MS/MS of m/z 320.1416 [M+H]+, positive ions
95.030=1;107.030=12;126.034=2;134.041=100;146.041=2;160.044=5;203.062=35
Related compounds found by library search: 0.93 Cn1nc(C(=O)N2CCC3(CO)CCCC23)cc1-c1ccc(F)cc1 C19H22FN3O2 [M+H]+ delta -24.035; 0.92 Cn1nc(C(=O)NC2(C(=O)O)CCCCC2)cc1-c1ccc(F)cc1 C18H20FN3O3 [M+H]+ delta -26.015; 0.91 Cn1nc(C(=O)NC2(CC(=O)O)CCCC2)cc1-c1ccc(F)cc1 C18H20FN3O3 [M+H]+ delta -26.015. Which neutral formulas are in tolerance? C9H24ClFN5O2P (+1.0 ppm), C16H18FN3O3 (+3.5 ppm), C8H23ClFN7OS (-4.4 ppm), C16H21ClF3N (+9.0 ppm); 44 CHNOPSFCl formulas within 10 ppm. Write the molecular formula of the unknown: C16H18FN3O3. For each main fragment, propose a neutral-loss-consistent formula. 203.062 C11H8FN2O+; 160.044 C9H5FN2+. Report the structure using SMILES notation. Cn1nc(C(=O)NC2CCOCC2O)cc1-c1ccc(F)cc1. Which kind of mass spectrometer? Bruker timsTOF Pro 2. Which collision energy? 60 eV.
